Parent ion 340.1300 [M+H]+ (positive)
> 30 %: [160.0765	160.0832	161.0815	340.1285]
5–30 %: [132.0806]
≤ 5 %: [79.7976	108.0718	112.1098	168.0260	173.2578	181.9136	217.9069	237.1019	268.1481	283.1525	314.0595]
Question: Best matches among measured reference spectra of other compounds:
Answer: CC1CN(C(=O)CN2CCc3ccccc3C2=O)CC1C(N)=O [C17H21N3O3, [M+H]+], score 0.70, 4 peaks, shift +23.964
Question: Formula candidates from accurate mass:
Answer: C13H20F3N3O2S (-0.3 ppm), C18H17N3O4 (+2.4 ppm), C10H21N5O6S (+4.3 ppm); 61 CHNOPSFCl formulas within 10 ppm
Question: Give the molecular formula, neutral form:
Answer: C18H17N3O4
Question: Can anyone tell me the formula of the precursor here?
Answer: C18H18N3O4+
Question: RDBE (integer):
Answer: 12
Question: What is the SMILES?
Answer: Cc1cc([N+](=O)[O-])ccc1C(=O)NC(C)c1ccc2c(c1)CC(=O)N2
Question: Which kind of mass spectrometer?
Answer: Bruker timsTOF Pro 2
Question: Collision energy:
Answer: 20/40/60 eV combined
Question: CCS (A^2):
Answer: 271.2
